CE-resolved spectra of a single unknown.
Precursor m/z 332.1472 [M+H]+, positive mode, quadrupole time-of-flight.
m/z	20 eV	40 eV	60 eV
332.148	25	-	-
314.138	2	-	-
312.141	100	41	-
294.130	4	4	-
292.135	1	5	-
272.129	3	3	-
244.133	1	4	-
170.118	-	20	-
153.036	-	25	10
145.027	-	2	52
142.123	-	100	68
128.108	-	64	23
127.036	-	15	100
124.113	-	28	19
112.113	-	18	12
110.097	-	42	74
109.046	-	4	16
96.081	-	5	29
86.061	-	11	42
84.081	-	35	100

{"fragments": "312.141 C16H20F2NO3+; 170.118 C9H16NO2+; 145.027 C7H4F3+; 142.123 C8H16NO+; 128.108 C7H14NO+; 124.113 C8H14N+; 112.113 C7H14N+; 110.097 C7H12N+", "formula": "C16H20F3NO3", "smiles": "CC1(C)CN(C(=O)COc2ccccc2C(F)(F)F)CCC1O"}
